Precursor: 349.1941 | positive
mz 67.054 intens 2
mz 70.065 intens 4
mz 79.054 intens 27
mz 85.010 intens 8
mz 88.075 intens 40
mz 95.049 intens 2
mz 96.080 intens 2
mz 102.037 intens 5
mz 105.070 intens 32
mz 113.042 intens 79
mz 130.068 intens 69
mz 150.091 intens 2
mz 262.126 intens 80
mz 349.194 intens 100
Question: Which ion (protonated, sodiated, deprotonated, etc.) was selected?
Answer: [M+H]+
Question: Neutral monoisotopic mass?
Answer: 348.1871
Question: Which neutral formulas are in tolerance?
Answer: C19H28N2O2S (-0.9 ppm), C16H26F2N2O4 (+2.2 ppm), C12H28N8S2 (-2.9 ppm), C20H29O3P (+4.0 ppm), C11H27ClF2N6O2 (+4.6 ppm); 19 CHNOPSFCl formulas within 5 ppm
Question: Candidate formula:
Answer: C19H28N2O2S
Question: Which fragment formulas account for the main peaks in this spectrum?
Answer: 262.126 C15H20NOS+, 130.068 C6H12NS+, 113.042 C6H9S+, 105.070 C8H9+, 88.075 C4H10NO+
Question: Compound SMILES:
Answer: Cc1cccc(CC(=O)NCC2(N3CCOCC3)CCSCC2)c1
Question: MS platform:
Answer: Orbitrap ID-X
Question: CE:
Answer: merged NCE 20/30/60
